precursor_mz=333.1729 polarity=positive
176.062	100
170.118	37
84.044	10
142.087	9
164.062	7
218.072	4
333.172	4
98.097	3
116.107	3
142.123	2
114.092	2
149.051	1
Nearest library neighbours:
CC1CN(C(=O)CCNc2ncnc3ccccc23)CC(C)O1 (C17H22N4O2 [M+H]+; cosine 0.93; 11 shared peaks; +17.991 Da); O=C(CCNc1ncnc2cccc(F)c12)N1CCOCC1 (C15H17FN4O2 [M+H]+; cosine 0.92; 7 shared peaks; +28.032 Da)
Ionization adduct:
[M+H]+
Formula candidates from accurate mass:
C17H21FN4O2 (+2.3 ppm), C17H30ClO2P (-4.7 ppm), C9H26ClFN8S (-5.3 ppm), C19H24O5 (+9.8 ppm); 42 CHNOPSFCl formulas within 10 ppm
Identify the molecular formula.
C17H21FN4O2
What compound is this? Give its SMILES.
CC1CN(C(=O)CCNc2ncnc3cccc(F)c23)CC(C)O1
Which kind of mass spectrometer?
Bruker timsTOF Pro 2
CE:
40 eV
CCS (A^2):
182.6
